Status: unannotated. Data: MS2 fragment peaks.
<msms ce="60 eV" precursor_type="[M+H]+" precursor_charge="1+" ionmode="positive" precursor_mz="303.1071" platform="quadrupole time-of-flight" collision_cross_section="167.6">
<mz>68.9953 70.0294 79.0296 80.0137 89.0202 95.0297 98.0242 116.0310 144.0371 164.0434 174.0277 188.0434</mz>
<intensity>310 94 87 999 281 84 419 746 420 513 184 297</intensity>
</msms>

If [M+H]+ is correct, the neutral compound is 303.1071 - 1.0073 = 302.0998 Da.
formula_candidates=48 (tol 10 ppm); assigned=C12H13F3N4O2; error=+2.5 ppm; rdbe=7
Peak-by-peak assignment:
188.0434 C7H5F3N3+, loss of C5H9NO2
174.0277 C6H3F3N3+, loss of C6H11NO2
164.0434 C5H5F3N3+, loss of C7H9NO2
144.0371 C5H4F2N3+, loss of C7H10FNO2
98.0242 C4H4NO2+, loss of C8H10F3N3
80.0137 C4H2NO+, loss of C8H12F3N3O
79.0296 C4H3N2+, loss of C8H11F3N2O2
70.0294 C3H4NO+, loss of C9H10F3N3O
68.9953 CF3+, loss of C11H14N4O2
The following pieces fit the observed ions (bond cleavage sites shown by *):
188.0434 *CC(*)Nc1ccc(C(F)(F)F)nn1
174.0277 *C(*)Nc1ccc(C(F)(F)F)nn1
164.0434 *Nc1ccc(C(F)(F)F)nn1
98.0242 *C1CC(=O)N(*)C1=O
Structure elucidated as CC(C)N1C(=O)CC(Nc2ccc(C(F)(F)F)nn2)C1=O; its formula is C12H13F3N4O2.
Stereochemistry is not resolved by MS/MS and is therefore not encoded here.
